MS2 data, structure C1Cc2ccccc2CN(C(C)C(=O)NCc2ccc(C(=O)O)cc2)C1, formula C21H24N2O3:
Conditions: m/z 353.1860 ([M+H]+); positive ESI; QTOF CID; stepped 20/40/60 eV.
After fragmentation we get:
major, 30-100%: 105.070 [C8H9+], 174.128 [C12H16N+], 353.186 [C21H25N2O3+]. moderate, 5-30%: 117.070 [C9H9+], 131.086 [C10H11+]. minor, 0-5%: 91.055 [C7H7+], 115.055 [C9H7+].
